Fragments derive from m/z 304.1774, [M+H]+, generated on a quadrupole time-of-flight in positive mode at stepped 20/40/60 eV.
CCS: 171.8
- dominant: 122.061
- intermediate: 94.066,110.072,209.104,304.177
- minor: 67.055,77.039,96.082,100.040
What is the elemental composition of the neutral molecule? C15H21N5O2. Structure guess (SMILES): C1(c2nc(C)n[nH]2)CC(OC)CN1C(=O)c1ccc(C)n1C.
